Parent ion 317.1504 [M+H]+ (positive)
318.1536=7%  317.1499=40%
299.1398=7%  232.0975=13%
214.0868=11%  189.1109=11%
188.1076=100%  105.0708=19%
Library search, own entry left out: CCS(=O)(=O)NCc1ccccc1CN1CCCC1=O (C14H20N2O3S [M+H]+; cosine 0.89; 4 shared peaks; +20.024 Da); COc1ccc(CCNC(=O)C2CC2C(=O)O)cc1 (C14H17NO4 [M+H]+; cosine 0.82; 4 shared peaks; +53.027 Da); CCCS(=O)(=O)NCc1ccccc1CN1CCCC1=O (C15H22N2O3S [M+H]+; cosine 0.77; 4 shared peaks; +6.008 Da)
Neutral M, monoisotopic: 316.1423
What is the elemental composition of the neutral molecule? C17H20N2O4
Which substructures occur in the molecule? carboxylic acid, amide, lactam, benzene ring
Top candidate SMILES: O=C1CCCN1Cc1ccccc1CNC(=O)C1(C(=O)O)CC1
Instrument: Bruker timsTOF Pro 2
Energy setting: 20 eV
CCS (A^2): 173.1
